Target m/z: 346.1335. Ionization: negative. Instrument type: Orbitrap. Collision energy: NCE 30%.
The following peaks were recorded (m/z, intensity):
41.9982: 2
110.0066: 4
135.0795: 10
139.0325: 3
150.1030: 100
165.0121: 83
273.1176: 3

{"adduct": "[M-H]-", "neutral_mass": "347.1416", "formula": "C16H21N5O2S", "fragments": "165.0121 C7H5N2OS-, 150.1030 C8H12N3-, 135.0795 C7H9N3-", "diagnostic_ions": "41.9982 = cyanate", "groups": "urea, pyridine, thiazole", "smiles": "Cc1ccc(NC(=O)NCc2nc3c(s2)COCC3)c(N(C)C)n1"}
